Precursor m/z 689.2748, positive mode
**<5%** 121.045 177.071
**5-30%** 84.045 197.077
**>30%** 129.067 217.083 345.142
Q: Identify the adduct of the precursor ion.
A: [2M+H]+
Q: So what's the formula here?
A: C19H18F2N2O2
Q: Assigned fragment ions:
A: 129.067 C5H9N2O2+; 84.045 C4H6NO+
Q: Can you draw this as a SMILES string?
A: O=C1CCC(C(=O)NC(Cc2cccc(F)c2)c2cccc(F)c2)N1
Q: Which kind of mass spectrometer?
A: Bruker timsTOF Pro 2
Q: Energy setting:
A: stepped 20/40/60 eV
Q: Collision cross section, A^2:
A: 243.9
